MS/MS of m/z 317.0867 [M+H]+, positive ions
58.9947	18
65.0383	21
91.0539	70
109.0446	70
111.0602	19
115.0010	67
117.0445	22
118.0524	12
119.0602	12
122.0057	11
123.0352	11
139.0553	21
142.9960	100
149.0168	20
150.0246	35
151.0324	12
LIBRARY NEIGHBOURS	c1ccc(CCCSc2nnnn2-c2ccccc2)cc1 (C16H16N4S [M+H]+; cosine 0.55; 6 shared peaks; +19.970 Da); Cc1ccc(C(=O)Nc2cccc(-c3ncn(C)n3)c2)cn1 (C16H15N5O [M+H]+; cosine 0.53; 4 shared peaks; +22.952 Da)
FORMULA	C15H13FN4OS
PRECURSOR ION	C15H14FN4OS+
DIAGNOSTIC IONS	109.0446 = fluorobenzyl
RDBE	11
SMILES	Fc1ccccc1OCCSc1nnnn1-c1ccccc1
INSTRUMENT	Orbitrap ID-X
COLLISION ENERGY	60% (normalized)
